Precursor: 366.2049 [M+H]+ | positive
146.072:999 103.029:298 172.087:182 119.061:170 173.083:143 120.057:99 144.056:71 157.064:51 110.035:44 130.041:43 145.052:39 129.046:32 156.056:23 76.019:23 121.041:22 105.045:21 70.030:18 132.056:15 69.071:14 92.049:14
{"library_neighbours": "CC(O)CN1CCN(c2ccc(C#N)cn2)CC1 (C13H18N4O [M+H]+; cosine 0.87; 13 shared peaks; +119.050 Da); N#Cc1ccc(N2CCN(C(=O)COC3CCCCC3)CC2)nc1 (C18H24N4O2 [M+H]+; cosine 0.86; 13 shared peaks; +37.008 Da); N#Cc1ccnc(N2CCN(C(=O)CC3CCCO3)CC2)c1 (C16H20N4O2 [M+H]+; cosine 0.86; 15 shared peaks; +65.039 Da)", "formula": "C19H23N7O", "groups": "nitrile; urea; pyridine; piperazine; pyrazole", "name": "4-(5-cyanopyridin-2-yl)-N-[1-(1-cyclopropylethyl)-1H-pyrazol-4-yl]piperazine-1-carboxamide", "smiles": "CC(C1CC1)n1cc(NC(=O)N2CCN(c3ccc(C#N)cn3)CC2)cn1", "instrument": "Bruker timsTOF Pro 2", "collision_energy": "60 eV", "ccs": "181.2"}
